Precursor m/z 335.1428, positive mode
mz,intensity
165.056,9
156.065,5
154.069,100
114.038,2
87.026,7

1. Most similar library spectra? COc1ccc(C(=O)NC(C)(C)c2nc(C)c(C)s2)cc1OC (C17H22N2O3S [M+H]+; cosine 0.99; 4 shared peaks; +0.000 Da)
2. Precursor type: [M+H]+
3. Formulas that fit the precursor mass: C17H19F5O (-0.2 ppm), C15H16F2N6O (+0.5 ppm), C17H22N2O3S (+1.2 ppm), C15H24F2N2S2 (+1.9 ppm); 62 CHNOPSFCl formulas within 10 ppm
4. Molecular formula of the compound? C17H22N2O3S
5. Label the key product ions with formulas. 165.056 C9H9O3+, 154.069 C8H12NS+
6. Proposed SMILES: O(C)c1ccc(OC)c(C(=O)NC(C)(C)c2nc(C)c(C)s2)c1
7. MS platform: Bruker timsTOF Pro 2
8. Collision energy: 40 eV
9. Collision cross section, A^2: 180.6
